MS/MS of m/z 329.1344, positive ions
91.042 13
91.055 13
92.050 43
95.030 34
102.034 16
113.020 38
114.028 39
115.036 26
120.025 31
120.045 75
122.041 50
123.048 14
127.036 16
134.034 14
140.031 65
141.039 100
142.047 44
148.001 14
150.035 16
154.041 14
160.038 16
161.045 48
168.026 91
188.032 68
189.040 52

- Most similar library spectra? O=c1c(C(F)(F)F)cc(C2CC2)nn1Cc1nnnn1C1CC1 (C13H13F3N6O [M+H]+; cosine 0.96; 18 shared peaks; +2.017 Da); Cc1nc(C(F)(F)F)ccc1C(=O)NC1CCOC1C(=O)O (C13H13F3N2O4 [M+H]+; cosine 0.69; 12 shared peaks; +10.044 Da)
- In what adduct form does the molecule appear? [M+H]+
- Elemental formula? C13H15F3N6O
- What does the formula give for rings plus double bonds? 8
- Annotation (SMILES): CCCn1nnnc1Cn1nc(C2CC2)cc(C(F)(F)F)c1=O
- Proposed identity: 6-cyclopropyl-2-[(1-propyl-1H-1,2,3,4-tetrazol-5-yl)methyl]-4-(trifluoromethyl)-2,3-dihydropyridazin-3-one
- Which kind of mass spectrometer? Bruker timsTOF Pro 2
- Energy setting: 60 eV
